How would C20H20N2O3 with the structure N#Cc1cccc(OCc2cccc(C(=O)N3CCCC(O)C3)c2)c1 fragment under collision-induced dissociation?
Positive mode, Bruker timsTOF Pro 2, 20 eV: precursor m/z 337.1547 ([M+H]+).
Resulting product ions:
mz: 236.071, int: 1.00 = C15H10NO2+
mz: 337.155, int: 0.69 = C20H21N2O3+
mz: 319.144, int: 0.27 = C20H19N2O2+
mz: 84.081, int: 0.09 = C5H10N+
mz: 218.117, int: 0.02 = C13H16NO2+
CCS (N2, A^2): 176.2
